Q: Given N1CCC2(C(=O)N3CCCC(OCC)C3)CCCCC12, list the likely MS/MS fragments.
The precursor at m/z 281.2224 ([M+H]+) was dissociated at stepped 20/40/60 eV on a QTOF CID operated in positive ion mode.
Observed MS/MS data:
79.055(2) <C6H7+>
81.071(2) <C6H9+>
82.066(4) <C5H8N+>
84.082(6) <C5H10N+>
95.086(9) <C7H11+>
96.083(2) <C6H10N+>
122.097(4) <C8H12N+>
124.113(100) <C8H14N+>
130.123(10) <C7H16NO+>
152.107(2) <C9H14NO+>
281.223(76) <C16H29N2O2+>
Ion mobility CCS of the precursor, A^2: 166.4
